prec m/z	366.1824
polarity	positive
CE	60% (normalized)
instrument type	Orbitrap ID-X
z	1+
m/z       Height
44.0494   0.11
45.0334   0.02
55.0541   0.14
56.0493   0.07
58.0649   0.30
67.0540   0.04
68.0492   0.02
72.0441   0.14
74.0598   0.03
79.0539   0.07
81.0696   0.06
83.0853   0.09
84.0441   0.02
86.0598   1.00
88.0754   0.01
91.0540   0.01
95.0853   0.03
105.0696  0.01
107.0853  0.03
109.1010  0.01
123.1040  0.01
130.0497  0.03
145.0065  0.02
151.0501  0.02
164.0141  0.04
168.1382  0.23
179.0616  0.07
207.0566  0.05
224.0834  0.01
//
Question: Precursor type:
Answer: [M+H]+
Question: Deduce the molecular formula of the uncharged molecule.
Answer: C18H24FN3O4
Question: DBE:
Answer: 8
Question: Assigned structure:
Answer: NC(=O)c1cc(NC(=O)N2CCOCC2C2CCCCC2O)ccc1F
